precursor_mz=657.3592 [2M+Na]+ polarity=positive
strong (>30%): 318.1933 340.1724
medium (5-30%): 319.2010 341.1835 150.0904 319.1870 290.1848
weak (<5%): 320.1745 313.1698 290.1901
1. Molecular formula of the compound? C16H23N5O2
2. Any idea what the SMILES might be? COCC1CC(OC)CN1Cc1cn(Cc2cccnc2)nn1
3. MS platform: Bruker timsTOF Pro 2
4. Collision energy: stepped 20/40/60 eV
5. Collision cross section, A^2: 237.8
